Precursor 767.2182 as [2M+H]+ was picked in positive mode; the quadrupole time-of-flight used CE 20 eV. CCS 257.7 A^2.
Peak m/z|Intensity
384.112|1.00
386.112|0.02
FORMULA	C18H17N5O3S
